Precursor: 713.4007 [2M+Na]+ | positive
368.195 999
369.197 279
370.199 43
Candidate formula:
C19H27N3O3
From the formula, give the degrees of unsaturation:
8
MS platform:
Bruker timsTOF Pro 2
Energy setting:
stepped 20/40/60 eV
Collision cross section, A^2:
262.0
